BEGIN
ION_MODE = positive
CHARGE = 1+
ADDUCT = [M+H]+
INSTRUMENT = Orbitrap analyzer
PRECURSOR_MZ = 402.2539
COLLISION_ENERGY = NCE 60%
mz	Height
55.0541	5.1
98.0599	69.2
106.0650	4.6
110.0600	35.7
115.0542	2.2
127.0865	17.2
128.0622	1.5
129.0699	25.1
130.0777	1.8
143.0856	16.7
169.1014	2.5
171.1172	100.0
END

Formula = C26H31N3O
Smiles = O=C1NCN(c2ccccc2)C12CCN(C1CCC3CCCc4cccc1c43)CC2
